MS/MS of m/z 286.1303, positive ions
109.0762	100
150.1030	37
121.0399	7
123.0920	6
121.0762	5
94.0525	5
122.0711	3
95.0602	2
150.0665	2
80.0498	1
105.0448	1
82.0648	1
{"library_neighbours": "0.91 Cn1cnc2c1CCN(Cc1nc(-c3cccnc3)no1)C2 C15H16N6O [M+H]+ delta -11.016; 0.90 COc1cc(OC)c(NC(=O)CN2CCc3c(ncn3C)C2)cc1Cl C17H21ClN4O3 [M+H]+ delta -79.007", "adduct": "[M+H]+", "candidate_formulas": "C14H15N5O2 (+1.6 ppm), C8H21Cl2N7 (-1.8 ppm), C10H20FNO7 (+2.3 ppm), C9H16ClN9 (+4.6 ppm); 20 CHNOPSFCl formulas within 10 ppm", "formula": "C14H15N5O2", "smiles": "Cn1cnc2c1CCN(Cc1nc(-c3ccoc3)no1)C2", "instrument": "Bruker timsTOF Pro 2", "collision_energy": "40 eV", "ccs": "158.2"}
